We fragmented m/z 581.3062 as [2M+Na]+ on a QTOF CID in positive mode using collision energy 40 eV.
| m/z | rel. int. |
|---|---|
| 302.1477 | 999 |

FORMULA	C14H21N3O3
PRECURSOR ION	C28H42N6NaO6+
FRAGMENTS	302.1477 C14H21N3NaO3+
